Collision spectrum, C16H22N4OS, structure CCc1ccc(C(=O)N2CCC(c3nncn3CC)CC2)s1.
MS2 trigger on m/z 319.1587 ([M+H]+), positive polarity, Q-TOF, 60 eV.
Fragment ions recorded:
peak_mz | height | Ion
67.055 | 69 | C5H7+
69.987 | 23 | 
77.039 | 162 | 
78.046 | 68 | 
94.995 | 24 | C5H3S+
96.003 | 372 | C5H4S+
108.056 | 42 | C5H6N3+
111.027 | 129 | C6H7S+
122.071 | 30 | C6H8N3+
123.998 | 396 | 
136.087 | 79 | C7H10N3+
139.022 | 1000 | C7H7OS+
141.017 | 49 | 
CCS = 175.6
